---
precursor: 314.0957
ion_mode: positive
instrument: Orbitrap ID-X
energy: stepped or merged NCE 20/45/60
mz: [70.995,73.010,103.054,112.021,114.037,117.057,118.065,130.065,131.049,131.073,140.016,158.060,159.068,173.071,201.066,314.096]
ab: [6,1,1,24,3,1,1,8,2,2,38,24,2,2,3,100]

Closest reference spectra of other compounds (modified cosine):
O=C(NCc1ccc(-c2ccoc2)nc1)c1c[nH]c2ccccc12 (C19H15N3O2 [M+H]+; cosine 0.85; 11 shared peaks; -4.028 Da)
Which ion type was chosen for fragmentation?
[M+H]+
What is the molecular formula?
C16H15N3O2S
What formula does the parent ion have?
C16H16N3O2S+
Assign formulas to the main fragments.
158.060 C10H8NO+; 140.016 C6H6NOS+; 112.021 C5H6NS+
Hydrogen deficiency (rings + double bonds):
11
Translate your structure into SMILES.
Cc1nc(C)c(C(=O)NCc2ccc(-c3ccco3)nc2)s1
